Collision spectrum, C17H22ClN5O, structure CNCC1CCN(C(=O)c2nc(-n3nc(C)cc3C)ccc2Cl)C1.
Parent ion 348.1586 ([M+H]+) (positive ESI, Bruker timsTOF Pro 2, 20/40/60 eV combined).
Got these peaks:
170.0744 = 64
171.0797 = 627
179.0397 = 111
189.0224 = 56
192.0312 = 69
206.0494 = 343
236.0577 = 115
348.1586 = 999
